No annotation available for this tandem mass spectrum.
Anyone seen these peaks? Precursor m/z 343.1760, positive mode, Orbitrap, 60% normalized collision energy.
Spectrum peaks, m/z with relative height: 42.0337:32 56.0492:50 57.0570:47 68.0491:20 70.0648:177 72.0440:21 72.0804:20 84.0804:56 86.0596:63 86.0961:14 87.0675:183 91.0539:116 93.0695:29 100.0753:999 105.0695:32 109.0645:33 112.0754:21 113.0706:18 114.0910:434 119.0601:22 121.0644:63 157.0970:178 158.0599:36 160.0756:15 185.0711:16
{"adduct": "[M+H]+", "neutral_mass": "342.1692", "precursor_ion": "C18H23N4O3+", "fragments": "114.0910 C6H12NO+; 100.0753 C5H10NO+; 70.0648 C4H8N+", "diagnostic_ions": "100.0753 = methylene-morpholinium", "formula": "C18H22N4O3", "rdbe": "10", "groups": "tertiary amine, aniline nitrogen, nitrile, benzene ring, morpholine", "smiles": "Cc1ccccc1OCc1nc(C#N)c(NCCN2CCOCC2)o1"}
